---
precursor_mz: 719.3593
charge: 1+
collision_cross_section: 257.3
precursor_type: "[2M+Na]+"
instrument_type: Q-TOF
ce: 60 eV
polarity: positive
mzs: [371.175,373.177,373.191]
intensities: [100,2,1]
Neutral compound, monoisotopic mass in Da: 348.1849
Give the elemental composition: C19H25FN2O3
